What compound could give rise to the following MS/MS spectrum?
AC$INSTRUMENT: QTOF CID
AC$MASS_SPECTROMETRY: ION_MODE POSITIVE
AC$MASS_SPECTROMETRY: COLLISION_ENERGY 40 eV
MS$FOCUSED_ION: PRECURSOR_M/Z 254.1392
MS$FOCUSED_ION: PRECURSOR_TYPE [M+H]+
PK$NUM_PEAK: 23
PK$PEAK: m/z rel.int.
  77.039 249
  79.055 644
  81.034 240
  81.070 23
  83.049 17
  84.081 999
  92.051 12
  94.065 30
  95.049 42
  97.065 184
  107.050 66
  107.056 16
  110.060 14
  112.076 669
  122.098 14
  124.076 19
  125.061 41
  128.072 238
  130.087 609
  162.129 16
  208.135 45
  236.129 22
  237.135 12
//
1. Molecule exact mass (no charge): 253.1314
2. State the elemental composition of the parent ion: C13H20NO4+
3. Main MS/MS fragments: 112.076 C6H10NO+; 84.081 C5H10N+; 79.055 C6H7+
4. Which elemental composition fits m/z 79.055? C6H7+
5. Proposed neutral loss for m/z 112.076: C7H10O3
6. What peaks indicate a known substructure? 84.081 = tetrahydropyridinium (piperidine type)
7. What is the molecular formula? C13H19NO4
8. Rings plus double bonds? 5
9. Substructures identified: carboxylic acid, amide, piperidine
10. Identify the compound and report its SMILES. O=C(O)C1CCCN(C(=O)C2CC3CCC2O3)C1
11. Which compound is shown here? 1-{7-oxabicyclo[2.2.1]heptane-2-carbonyl}piperidine-3-carboxylic acid
